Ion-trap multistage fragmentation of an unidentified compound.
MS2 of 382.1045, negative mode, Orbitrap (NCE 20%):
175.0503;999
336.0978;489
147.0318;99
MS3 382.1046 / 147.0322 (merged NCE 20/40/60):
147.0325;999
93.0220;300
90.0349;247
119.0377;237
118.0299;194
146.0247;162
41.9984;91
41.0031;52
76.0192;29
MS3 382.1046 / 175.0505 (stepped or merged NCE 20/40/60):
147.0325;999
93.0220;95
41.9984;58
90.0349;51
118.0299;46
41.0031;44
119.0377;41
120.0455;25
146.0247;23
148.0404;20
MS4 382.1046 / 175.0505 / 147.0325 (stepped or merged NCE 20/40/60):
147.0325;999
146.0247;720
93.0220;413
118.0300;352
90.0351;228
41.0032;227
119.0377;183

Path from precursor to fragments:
C19H16N3O6-, minus C11H11N2O4 gives C8H5NO2-
C19H16N3O6-, minus C10H9NO4 gives C9H7N2O2-, minus CH2N gives C8H5NO2-
{"adduct": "[M+HCOO]-", "formula": "C18H15N3O4", "smiles": "CC(=O)c1cccc(NC(=O)Cn2nc(-c3ccco3)ccc2=O)c1"}
